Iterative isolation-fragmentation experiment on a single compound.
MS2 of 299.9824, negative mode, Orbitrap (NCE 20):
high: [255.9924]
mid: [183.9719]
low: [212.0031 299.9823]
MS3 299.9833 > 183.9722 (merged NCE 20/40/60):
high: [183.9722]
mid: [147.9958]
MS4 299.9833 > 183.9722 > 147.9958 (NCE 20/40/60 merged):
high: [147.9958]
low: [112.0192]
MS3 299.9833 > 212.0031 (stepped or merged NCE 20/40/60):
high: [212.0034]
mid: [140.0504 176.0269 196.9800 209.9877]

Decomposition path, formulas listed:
C12H8Cl2NO4- -(C4H4O4)-> C8H4Cl2N- -(ClH)-> C8H3ClN-
C12H8Cl2NO4- -(C2O4)-> C10H8Cl2N-
- What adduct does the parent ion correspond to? [M-H]-
- So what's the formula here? C12H9Cl2NO4
- Identify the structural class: Indolecarboxylic acids and derivatives
- Connectivity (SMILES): O=C(O)CCc1c(C(=O)O)[nH]c2cc(Cl)cc(Cl)c12
